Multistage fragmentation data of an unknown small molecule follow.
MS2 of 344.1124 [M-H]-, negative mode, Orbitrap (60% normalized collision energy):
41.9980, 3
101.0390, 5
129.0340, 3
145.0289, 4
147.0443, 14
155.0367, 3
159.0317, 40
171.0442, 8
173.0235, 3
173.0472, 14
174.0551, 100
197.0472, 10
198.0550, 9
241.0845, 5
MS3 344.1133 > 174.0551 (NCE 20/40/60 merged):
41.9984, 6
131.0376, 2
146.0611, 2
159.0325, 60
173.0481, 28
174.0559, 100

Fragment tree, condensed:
C18H18NO6- -(C8H10O4)-> C10H8NO2-
Q: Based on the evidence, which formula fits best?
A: C18H19NO6
Q: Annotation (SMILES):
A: CC1=C(C(=O)OCC2CCCO2)C2(O)C(=O)c3ccccc3C2(O)N1
